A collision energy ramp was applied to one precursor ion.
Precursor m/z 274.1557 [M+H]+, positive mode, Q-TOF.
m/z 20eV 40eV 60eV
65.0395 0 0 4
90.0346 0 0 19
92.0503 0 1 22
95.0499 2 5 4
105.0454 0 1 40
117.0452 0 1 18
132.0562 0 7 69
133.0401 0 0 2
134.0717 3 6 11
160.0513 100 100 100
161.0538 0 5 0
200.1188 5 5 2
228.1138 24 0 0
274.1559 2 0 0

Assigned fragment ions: 228.1138 C13H14N3O+; 160.0513 C8H6N3O+; 134.0717 C7H8N3+; 132.0562 C7H6N3+; 117.0452 C7H5N2+; 92.0503 C6H6N+; 90.0346 C6H4N+
Formula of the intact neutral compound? C15H19N3O2
Give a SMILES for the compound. CCOC1(C(=O)Nc2nc3ccccc3[nH]2)CCCC1
